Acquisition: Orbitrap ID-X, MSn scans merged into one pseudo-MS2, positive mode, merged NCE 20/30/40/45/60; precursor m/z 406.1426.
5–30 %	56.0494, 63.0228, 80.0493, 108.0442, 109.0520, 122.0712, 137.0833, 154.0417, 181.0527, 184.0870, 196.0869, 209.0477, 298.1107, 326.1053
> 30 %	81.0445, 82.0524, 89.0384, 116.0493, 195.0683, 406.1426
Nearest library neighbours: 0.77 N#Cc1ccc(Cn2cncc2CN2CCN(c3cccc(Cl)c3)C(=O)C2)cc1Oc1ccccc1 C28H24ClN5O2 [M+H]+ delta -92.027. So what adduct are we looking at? [M+H]+. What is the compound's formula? C22H20ClN5O. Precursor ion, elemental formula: C22H21ClN5O+. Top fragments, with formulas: 116.0493 C8H6N+, 89.0384 C7H5+, 81.0445 C4H5N2+. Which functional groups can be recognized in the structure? lactam, tertiary amine, nitrile, benzene ring, piperazine, imidazole, aryl chloride. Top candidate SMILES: N#Cc1ccc(Cn2cncc2CN2CCN(c3cccc(Cl)c3)C(=O)C2)cc1.
